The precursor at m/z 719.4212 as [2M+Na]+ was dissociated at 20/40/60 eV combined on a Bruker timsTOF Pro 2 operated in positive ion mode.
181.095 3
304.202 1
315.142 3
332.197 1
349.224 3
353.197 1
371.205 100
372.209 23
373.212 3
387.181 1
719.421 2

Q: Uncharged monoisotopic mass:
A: 348.2161
Q: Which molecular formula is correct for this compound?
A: C18H28N4O3
Q: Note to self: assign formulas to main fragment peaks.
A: 371.205 C18H28N4NaO3+, 315.142 C14H20N4NaO3+, 181.095 C7H14N2NaO2+
Q: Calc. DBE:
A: 7
Q: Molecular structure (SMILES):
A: COCC1(C(N)=O)CCCN1C(=O)c1cc(C2CC2)n(C(C)(C)C)n1
Q: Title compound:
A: 1-(1-tert-butyl-5-cyclopropyl-1H-pyrazole-3-carbonyl)-2-(methoxymethyl)pyrrolidine-2-carboxamide
